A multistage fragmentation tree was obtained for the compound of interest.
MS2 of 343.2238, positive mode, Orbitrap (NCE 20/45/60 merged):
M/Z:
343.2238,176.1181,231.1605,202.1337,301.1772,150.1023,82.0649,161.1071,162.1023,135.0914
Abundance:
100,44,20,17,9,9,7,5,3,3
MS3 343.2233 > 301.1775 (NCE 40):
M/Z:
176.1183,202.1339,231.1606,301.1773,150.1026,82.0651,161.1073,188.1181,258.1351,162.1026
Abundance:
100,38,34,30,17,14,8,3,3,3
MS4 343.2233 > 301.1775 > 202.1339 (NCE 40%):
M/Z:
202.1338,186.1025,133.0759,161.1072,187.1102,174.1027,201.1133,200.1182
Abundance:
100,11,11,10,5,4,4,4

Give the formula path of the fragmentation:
C18H27N6O+ -(C3H6)-> C15H21N6O+ -(C3H5N3O)-> C12H16N3+
Which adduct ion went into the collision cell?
[M+H]+
Predicted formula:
C18H26N6O
Q: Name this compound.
1-{2-methyl-5H,6H,7H-cyclopenta[d]pyrimidin-4-yl}-4-{[3-(propan-2-yl)-1,2,4-oxadiazol-5-yl]methyl}piperazine
Top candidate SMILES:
C(C)(C)c1noc(CN2CCN(c3nc(C)nc4c3CCC4)CC2)n1
